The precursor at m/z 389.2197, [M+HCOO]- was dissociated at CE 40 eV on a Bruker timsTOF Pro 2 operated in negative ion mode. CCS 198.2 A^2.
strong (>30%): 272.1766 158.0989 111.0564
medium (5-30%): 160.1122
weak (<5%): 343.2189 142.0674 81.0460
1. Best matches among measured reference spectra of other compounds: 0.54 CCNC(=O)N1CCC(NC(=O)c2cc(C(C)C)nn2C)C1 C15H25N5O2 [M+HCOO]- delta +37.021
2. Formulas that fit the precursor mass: C10H30FN8O2P (+0.5 ppm), C19H28N4O2 (+0.8 ppm), C9H26F2N10O2 (+1.9 ppm), C19H36OS2 (+2.1 ppm), C14H29ClN8 (+3.3 ppm); 23 CHNOPSFCl formulas within 10 ppm
3. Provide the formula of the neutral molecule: C19H28N4O2
4. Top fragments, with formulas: 272.1766 C16H22N3O-, 158.0989 C11H12N-, 142.0674 C10H8N-, 111.0564 C5H7N2O-
5. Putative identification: N-[1-(ethylcarbamoyl)pyrrolidin-3-yl]-4,4-dimethyl-1,2,3,4-tetrahydroisoquinoline-2-carboxamide
6. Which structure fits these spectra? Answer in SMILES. CCNC(=O)N1CCC(NC(=O)N2Cc3ccccc3C(C)(C)C2)C1
